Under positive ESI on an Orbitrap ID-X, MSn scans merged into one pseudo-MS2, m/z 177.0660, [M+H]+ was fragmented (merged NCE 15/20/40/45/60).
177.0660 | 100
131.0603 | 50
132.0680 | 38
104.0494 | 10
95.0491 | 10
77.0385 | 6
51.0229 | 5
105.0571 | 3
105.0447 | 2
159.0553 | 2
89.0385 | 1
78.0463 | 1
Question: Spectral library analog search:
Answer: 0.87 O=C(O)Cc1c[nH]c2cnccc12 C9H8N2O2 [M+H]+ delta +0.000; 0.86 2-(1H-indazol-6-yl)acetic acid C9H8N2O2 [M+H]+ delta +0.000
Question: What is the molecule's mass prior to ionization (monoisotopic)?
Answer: 176.0586
Question: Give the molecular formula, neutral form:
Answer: C9H8N2O2
Question: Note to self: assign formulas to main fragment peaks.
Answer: 132.0680 C8H8N2+; 131.0603 C8H7N2+; 77.0385 C6H5+
Question: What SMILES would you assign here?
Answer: O=C(O)Cc1ccc2nc[nH]c2c1
